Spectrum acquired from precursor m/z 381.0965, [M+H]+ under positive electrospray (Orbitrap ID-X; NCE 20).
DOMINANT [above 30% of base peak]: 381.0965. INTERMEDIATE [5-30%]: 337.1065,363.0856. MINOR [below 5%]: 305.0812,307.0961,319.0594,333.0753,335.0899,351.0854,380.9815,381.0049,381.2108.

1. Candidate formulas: C13H17F5O7 (-0.6 ppm), C21H16O7 (-1.0 ppm), C17H13ClN8O (-2.3 ppm), C10H21FN2O10S (-2.3 ppm), C23H10F2N4 (+4.9 ppm); 88 CHNOPSFCl formulas within 5 ppm
2. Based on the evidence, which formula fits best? C21H16O7
3. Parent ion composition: C21H17O7+
4. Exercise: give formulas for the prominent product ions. 363.0856 C21H15O6+; 351.0854 C20H15O6+; 337.1065 C20H17O5+; 333.0753 C20H13O5+
5. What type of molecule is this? Lignans, neolignans and related compounds / Arylnaphthalene lignans
6. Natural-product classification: Shikimates and Phenylpropanoids > Lignans > Arylnaphthalene and aryltetralin lignans
7. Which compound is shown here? Diphyllin
8. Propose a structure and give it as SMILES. COc1cc2c(O)c3c(c(-c4ccc5c(c4)OCO5)c2cc1OC)C(=O)OC3
9. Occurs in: Cleistanthus collinus, Justicia procumbens and others
